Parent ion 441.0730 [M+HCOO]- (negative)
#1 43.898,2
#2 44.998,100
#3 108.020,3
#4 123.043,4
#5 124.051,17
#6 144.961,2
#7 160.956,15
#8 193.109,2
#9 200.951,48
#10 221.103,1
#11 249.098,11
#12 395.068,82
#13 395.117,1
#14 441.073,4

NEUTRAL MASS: 396.0756
FORMULA: C17H18Cl2N4O3
FRAGMENTS: 395.068 C17H17Cl2N4O3-; 200.951 C8H3Cl2O2-; 124.051 C5H6N3O-
SMILES: Clc1cc(Cl)ccc1OCC(=O)N1CCC(n2cc(NC(C)=O)cn2)C1
INSTRUMENT: Orbitrap ID-X
COLLISION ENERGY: stepped or merged NCE 15/20/60
